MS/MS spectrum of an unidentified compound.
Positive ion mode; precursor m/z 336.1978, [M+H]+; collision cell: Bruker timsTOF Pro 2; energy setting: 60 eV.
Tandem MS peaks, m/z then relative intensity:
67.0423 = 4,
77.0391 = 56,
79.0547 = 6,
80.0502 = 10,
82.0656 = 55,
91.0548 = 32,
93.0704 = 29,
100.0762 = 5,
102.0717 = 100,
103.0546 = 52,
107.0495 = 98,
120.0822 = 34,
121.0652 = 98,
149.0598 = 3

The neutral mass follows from [M+H]+ as 336.1978 - 1.0073 = 335.1905 Da.
Mass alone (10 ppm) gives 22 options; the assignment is C19H26FNO3, error +2.5 ppm, RDBE 7.
Product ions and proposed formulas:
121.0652 C8H9O+, loss of C11H18FNO2
107.0495 C7H7O+, loss of C12H20FNO2
102.0717 C5H9FN+, loss of C14H18O3
82.0656 C5H8N+, loss of C14H19FO3
77.0391 C6H5+, loss of C13H22FNO3; phenyl
Substructures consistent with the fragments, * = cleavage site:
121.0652 *CCc1cccc(O*)c1
107.0495 *Cc1cccc(O*)c1
102.0717 *CC1CC(F)CN1*
77.0391 *c1cccc(*)c1
The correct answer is 3-[3-(cyclopentyloxy)phenyl]-1-[(2S,4S)-4-fluoro-2-(hydroxymethyl)pyrrolidin-1-yl]propan-1-one, C19H26FNO3, SMILES O=C(CCc1cccc(OC2CCCC2)c1)N1CC(F)CC1CO.
